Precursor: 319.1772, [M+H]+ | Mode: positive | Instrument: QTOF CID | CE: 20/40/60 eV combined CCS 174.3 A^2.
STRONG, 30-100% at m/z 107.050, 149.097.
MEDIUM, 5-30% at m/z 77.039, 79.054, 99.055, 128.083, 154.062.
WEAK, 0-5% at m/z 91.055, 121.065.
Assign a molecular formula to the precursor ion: C16H23N4O3+
Major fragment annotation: 154.062 C6H8N3O2+; 149.097 C10H13O+; 128.083 C5H10N3O+; 107.050 C7H7O+; 99.055 C4H7N2O+; 91.055 C7H7+; 79.054 C6H7+; 77.039 C6H5+
What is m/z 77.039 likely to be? C6H5+
Neutral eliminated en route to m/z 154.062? C10H15NO
Formula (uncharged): C16H22N4O3
Substructure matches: urea; benzene ring
Proposed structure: CC(C)Oc1ccccc1CNC(=O)NCCc1nc(C)no1
